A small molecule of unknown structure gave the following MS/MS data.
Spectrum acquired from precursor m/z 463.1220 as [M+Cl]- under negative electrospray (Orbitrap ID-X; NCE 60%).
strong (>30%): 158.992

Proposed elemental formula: C18H25FN4O5S
Give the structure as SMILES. C1CC(CNC(=O)C2CC(O)CN2S(=O)(=O)c2ccc(F)cc2)CN(C(N)=O)C1
